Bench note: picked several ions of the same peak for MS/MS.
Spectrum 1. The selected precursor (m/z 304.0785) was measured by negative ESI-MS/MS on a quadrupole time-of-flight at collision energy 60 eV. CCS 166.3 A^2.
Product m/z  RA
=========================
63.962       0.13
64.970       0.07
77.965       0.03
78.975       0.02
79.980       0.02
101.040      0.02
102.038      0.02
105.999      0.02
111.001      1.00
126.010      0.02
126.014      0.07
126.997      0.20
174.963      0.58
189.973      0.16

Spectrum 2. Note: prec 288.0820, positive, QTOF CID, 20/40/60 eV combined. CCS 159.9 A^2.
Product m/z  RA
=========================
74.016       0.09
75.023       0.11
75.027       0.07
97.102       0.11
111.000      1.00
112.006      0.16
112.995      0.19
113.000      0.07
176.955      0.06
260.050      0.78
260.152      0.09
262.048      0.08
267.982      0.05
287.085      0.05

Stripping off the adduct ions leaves 305.0858 from 304.0785 as [M-H]-, 305.0853 from 288.0820 as [M+H-H2O]+.
Formula	C13H20ClNO3S
Fragments	from the [M+H-H2O]+ precursor, 260.050 C11H15ClNO2S+, 111.000 C6H4Cl+, 97.102 C7H13+, 75.023 C6H3+, 74.016 C6H2+
Smiles	CC(C)(C)C(CCO)NS(=O)(=O)c1cccc(Cl)c1
